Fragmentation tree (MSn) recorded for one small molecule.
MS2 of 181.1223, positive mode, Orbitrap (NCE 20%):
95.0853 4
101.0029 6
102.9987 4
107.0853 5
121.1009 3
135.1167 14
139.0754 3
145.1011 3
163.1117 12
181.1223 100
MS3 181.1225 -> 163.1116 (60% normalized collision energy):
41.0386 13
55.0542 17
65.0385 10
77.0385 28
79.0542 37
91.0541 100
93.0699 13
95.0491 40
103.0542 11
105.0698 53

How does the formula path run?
C11H17O2+ -(H2O)-> C11H15O+
1. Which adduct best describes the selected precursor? [M+H]+
2. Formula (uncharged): C11H16O2
3. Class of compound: Organoheterocyclic compounds > Benzofurans
4. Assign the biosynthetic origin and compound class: Terpenoids / Apocarotenoids / Apocarotenoids (β-)
5. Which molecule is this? Dihydroactinidiolide
6. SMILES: CC1(C)CCCC2(C)OC(=O)C=C12
